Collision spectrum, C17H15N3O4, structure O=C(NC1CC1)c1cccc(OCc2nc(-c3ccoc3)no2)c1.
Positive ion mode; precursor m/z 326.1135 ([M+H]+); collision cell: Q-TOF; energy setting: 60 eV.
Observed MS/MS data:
s [over 30%]: 121.041, 94.029. m [5 to 30%]: 155.061, 77.039, 76.031, 78.047, 130.065, 75.023, 105.034, 93.021, 101.040, 115.055. w [up to 5%]: 140.050, 103.055, 107.025, 104.050, 74.016, 133.029, 102.034, 90.034.
CCS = 173.7
